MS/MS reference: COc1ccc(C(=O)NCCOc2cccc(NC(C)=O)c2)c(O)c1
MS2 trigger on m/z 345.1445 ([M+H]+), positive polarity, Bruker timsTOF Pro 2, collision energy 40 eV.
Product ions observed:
{95.050(29) 110.060(28) 151.039(1000) 152.071(77) 194.082(203)}
